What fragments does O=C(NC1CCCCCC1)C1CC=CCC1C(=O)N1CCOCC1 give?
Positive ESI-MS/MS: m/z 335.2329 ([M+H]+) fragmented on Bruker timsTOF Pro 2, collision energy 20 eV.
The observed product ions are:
248.1652 100
222.1131 40
152.0711 12
335.2336 6
